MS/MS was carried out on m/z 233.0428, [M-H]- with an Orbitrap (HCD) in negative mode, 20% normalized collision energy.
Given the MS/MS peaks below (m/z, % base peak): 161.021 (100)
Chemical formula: C10H9F3O3
Canonical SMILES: CC(Oc1ccccc1C(F)(F)F)C(=O)O
